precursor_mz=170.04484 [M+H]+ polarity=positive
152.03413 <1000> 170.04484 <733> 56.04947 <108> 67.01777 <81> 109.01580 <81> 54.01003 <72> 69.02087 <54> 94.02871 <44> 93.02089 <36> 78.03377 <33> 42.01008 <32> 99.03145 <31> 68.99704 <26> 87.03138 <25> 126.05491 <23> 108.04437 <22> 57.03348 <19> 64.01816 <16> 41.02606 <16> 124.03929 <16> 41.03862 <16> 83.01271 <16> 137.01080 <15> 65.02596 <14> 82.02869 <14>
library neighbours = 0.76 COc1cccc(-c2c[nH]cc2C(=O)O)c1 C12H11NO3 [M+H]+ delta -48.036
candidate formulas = C7H7NO4 (+0.3 ppm), C5H9F2NOS (+1.6 ppm)
formula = C7H7NO4
rdbe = 5
smiles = COc1cc[nH]c(=O)c1C(=O)O
instrument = Orbitrap ID-X, MSn scans merged into one pseudo-MS2
collision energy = NCE 15/20/40/60 merged
